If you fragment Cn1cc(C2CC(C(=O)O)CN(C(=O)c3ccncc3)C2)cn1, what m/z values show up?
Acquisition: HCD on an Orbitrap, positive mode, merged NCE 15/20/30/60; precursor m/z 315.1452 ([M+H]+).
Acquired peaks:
MZ <- c(315.1452, 106.0288, 78.0338, 80.0495, 297.1348, 95.0604, 79.0417, 121.0761, 147.0917, 96.0444, 51.0230, 135.0557, 94.0652, 175.0865, 106.0652)
int <- c(100.0, 32.2, 28.5, 26.4, 12.3, 8.8, 8.6, 7.1, 3.7, 3.1, 3.1, 2.7, 2.7, 2.5, 2.4)
ion <- c("C16H19N4O3+", "C6H4NO+", "C5H4N+", "C5H6N+", "C16H17N4O2+", "C5H7N2+", "C5H5N+", "C7H9N2+", "C9H11N2+", "C5H6NO+", "C4H3+", "C7H7N2O+", "C6H8N+", "C10H11N2O+", "C7H8N+")
